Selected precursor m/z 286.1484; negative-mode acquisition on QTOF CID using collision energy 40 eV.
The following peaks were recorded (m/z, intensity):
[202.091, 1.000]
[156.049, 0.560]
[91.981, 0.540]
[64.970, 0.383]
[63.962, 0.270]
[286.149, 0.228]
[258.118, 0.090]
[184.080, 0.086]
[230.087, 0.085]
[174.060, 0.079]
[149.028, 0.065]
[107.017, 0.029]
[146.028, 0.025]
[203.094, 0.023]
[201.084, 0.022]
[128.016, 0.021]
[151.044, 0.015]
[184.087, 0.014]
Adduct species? [M-H]-. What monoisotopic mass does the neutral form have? 287.1555. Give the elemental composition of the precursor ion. C14H24NO3S-. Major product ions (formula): 258.118 C12H20NO3S-, 230.087 C10H16NO3S-, 202.091 C9H16NO2S-, 184.080 C9H14NOS-, 156.049 C7H10NOS-, 91.981 CH2NO2S-, 64.970 HO2S-, 63.962 O2S-. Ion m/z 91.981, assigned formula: CH2NO2S-. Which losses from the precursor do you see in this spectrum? C2H4 (ethylene) to 258.118. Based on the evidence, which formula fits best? C14H25NO3S. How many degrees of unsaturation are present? 3. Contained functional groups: sulfonamide. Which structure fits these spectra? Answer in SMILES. CC1OCCC1S(=O)(=O)NCC1(C2CCC2)CCC1.
